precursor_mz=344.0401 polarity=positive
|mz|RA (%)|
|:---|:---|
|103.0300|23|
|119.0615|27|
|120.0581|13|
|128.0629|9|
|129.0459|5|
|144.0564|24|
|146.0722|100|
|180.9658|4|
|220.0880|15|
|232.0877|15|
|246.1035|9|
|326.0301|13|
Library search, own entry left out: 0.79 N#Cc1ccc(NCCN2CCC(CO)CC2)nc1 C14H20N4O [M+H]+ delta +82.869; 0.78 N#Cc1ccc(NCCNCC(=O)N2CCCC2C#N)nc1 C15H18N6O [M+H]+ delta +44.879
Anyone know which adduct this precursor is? [M+H]+
Molecular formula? C16H14BrN3O
The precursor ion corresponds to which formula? C16H15BrN3O+
Groups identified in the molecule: nitrile; benzene ring; pyridine; morpholine; aryl bromide
Identify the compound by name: 6-[2-(2-bromophenyl)morpholin-4-yl]pyridine-3-carbonitrile
Translate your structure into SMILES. N#Cc1ccc(N2CCOC(c3ccccc3Br)C2)nc1
Instrument: Bruker timsTOF Pro 2
Collision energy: 40 eV
CCS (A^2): 170.8
